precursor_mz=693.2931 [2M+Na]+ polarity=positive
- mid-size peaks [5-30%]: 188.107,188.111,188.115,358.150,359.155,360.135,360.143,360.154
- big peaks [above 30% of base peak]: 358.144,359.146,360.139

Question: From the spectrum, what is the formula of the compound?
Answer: C16H22ClN5O
Question: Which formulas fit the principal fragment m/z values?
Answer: 188.115 C9H15N3Na+
Question: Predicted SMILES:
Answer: Cc1cnn(CC2CCCN2C(=O)Cn2nc(C)c(Cl)c2C)c1
Question: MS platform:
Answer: Bruker timsTOF Pro 2
Question: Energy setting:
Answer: 60 eV
Question: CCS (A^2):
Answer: 250.2
